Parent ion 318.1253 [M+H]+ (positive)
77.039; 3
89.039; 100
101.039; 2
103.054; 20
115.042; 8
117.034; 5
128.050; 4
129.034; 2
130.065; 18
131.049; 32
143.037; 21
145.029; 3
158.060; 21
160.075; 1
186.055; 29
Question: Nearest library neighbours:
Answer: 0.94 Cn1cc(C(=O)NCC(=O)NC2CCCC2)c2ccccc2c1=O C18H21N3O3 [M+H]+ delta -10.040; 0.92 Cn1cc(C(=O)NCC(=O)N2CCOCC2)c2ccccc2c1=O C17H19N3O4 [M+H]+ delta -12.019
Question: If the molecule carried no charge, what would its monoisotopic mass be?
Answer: 317.1176
Question: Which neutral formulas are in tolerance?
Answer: C16H16FN3O3 (+1.4 ppm), C16H19N3O2S (-5.6 ppm), C13H20FN3O3S (-9.2 ppm); 51 CHNOPSFCl formulas within 10 ppm
Question: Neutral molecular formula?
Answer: C16H16FN3O3
Question: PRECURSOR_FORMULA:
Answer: C16H17FN3O3+
Question: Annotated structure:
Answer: Cn1cc(C(=O)N2CC(F)CC2C(N)=O)c2ccccc2c1=O
Question: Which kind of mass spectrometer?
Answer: Bruker timsTOF Pro 2
Question: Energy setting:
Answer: 60 eV
Question: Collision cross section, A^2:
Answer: 238.1
